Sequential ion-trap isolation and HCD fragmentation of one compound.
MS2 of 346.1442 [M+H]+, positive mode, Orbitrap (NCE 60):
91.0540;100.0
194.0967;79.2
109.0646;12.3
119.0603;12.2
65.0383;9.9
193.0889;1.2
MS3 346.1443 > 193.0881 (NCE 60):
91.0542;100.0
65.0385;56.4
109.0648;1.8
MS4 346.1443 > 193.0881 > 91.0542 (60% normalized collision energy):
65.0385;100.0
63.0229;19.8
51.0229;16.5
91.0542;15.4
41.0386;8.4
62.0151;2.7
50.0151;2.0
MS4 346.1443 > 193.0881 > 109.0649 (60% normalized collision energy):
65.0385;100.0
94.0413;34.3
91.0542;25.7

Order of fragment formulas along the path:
C22H20NO3+ -(C8H9O3)-> C14H11N+ -(C7H4N)-> C7H7+
Q: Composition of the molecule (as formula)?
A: C22H19NO3
Q: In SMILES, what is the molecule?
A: COC(=O)c1ccccc1OC(=Nc1ccc(C)cc1)c1ccccc1
